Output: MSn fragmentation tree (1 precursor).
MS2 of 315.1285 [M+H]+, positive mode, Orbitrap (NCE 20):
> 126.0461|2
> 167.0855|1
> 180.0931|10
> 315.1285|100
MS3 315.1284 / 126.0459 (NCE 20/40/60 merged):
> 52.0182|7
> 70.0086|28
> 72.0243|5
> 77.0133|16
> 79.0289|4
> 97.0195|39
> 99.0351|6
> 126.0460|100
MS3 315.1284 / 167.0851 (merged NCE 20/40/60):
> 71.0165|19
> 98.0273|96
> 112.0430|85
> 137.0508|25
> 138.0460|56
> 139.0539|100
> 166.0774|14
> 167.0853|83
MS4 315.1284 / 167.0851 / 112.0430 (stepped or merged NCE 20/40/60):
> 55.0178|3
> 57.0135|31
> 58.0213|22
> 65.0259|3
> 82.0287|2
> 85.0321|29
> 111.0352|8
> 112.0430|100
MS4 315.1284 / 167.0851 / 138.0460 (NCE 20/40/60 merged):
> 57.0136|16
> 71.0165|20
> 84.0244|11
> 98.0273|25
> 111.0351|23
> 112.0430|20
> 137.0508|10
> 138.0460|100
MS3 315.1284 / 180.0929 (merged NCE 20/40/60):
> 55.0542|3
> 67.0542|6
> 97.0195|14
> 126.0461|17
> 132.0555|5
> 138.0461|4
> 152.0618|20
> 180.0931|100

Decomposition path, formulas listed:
C13H20FN4O2S+, minus C8H15NO2S gives C5H5FN3+
C13H20FN4O2S+, minus C4H9NO2S gives C9H11FN3+
{"formula": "C13H19FN4O2S", "smiles": "CN(C1CCCN(c2ncncc2F)C1)S(=O)(=O)C1CC1", "name": "N-[1-(5-fluoropyrimidin-4-yl)piperidin-3-yl]-N-methylcyclopropanesulfonamide"}
